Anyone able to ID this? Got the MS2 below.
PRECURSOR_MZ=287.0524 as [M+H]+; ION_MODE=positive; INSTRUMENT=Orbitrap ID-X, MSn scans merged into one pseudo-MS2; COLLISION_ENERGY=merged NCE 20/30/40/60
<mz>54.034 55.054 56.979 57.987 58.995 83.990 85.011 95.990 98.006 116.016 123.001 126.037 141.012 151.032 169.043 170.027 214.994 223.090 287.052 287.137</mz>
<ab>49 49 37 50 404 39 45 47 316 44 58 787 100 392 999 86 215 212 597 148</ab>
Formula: C11H14N2O3S2. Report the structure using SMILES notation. O=C(NS(=O)(=O)C1CCC1)c1cnc(C2CC2)s1.
